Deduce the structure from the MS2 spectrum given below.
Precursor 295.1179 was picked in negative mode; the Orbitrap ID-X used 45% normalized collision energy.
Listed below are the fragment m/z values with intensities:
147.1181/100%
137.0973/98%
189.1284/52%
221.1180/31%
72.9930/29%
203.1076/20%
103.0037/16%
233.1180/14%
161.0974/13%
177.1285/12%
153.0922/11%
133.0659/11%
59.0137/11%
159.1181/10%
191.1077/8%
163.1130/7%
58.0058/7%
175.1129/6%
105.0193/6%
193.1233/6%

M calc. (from [M-H]-): 295.1179 + 1.0073 = 296.1252 Da
Candidate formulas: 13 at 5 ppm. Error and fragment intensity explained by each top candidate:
C10H21ClN4O4 +0.1 ppm, 73%
C9H21N4O5P +0.7 ppm, 98%
C16H21FO2S +1.8 ppm, 79%
C8H17FN6O5 +2.5 ppm, 97%
C15H20O6 -2.7 ppm, 100%
C15H20O6 is favoured by the fragmentation data (-2.7 ppm; RDBE 6).
With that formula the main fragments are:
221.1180 C13H17O3-, loss of C2H2O3
189.1284 C13H17O-, loss of C2H2O5
147.1181 C11H15-, loss of C4H4O6
137.0973 C9H13O-, loss of C6H6O5
72.9930 C2HO3-, loss of C13H18O3
Q: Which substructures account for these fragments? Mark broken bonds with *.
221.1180 *C1=CC2CC(C)(C)CC23C1COC(=O)C3(*)O
The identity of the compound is CC1(C)CC2C=C(C(=O)O)C3COC(=O)C(O)(CO)C23C1, formula C15H20O6.
Other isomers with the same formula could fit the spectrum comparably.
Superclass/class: Terpene lactones
